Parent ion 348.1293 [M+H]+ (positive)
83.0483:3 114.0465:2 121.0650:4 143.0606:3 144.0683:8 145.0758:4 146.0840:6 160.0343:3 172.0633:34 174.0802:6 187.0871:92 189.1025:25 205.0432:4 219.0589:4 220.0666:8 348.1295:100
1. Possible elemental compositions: C16H18FN5OS (+1.2 ppm), C12H26FNO5S2 (-4.7 ppm), C13H22N3O6P (-7.5 ppm); 69 CHNOPSFCl formulas within 10 ppm
2. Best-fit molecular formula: C16H18FN5OS
3. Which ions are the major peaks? 205.0432 C10H9N2OS+, 189.1025 C11H13N2O+, 187.0871 C11H11N2O+, 145.0758 C9H9N2+, 121.0650 C8H9O+
4. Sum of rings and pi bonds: 10
5. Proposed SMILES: COc1ccc(-n2ccnc2SCc2ncnn2CCF)c(C)c1
6. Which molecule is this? 1-(2-fluoroethyl)-5-({[1-(4-methoxy-2-methylphenyl)-1H-imidazol-2-yl]sulfanyl}methyl)-1H-1,2,4-triazole
7. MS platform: Bruker timsTOF Pro 2
8. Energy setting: stepped 20/40/60 eV
9. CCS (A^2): 180.7
